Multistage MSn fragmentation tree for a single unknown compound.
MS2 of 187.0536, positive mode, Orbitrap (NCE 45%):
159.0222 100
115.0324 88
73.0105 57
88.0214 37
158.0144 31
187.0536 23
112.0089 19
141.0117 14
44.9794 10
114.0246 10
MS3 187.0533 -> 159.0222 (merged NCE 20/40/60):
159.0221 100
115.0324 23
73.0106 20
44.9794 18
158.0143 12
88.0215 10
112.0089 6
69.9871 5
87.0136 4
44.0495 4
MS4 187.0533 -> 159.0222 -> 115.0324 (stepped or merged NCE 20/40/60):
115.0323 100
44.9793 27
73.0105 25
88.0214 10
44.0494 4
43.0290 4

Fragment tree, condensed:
C7H11N2O2S+ -(C2H4)-> C5H7N2O2S+ -(CO2)-> C4H7N2S+
ADDUCT	[M+H]+
FORMULA	C7H10N2O2S
SMILES	CCNc1nc(C)c(C(=O)O)s1
